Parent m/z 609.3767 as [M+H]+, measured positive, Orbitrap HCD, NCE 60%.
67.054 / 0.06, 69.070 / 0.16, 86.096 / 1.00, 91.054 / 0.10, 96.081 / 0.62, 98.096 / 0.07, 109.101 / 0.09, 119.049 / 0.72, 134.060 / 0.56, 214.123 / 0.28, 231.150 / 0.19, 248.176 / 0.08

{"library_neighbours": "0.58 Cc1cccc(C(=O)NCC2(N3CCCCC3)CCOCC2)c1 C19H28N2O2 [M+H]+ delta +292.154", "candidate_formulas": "C33H48N6O5 (+1.3 ppm), C25H52F4N6O4S (-2.1 ppm), C33H48F4N4O2 (-3.1 ppm), C34H57O5PS (+4.9 ppm); 142 CHNOPSFCl formulas within 5 ppm", "formula": "C33H48N6O5", "smiles": "CCC(C)C(NC(=O)C(CC1CCCCC1)NC(=O)c1ccno1)C(=O)NCc1cccc(C(=O)N2CCC(CN)CC2)c1"}
